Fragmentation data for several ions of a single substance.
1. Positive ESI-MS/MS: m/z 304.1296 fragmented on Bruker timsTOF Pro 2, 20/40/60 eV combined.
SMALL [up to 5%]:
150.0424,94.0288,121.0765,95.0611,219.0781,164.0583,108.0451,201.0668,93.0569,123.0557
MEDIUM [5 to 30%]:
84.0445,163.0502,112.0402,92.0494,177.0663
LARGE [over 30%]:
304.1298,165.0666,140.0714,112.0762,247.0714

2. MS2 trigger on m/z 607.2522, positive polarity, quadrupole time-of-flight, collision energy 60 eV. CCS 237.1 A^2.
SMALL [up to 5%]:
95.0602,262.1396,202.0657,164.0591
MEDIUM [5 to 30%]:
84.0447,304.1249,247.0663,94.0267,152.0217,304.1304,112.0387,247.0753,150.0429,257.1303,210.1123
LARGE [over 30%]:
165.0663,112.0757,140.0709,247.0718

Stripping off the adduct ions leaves 303.1223 from 304.1296 as [M+H]+, 303.1225 from 607.2522 as [2M+H]+.
{"formula": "C15H17N3O4", "fragments": "from the [2M+H]+ precursor, 247.0718 C12H11N2O4+; 165.0663 C8H9N2O2+; 140.0709 C7H10NO2+; 112.0757 C6H10NO+; 84.0447 C4H6NO+", "smiles": "CCN1CC(C(=O)Nc2ccc3c(c2)oc(=O)n3C)CC1=O", "name": "1-ethyl-N-(3-methyl-2-oxo-2,3-dihydro-1,3-benzoxazol-6-yl)-5-oxopyrrolidine-3-carboxamide"}
